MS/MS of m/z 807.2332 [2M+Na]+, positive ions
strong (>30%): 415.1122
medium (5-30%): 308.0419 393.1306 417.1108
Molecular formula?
C19H24N2O3S2
Instrument:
Bruker timsTOF Pro 2
Collision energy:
stepped 20/40/60 eV
Collision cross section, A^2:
271.4
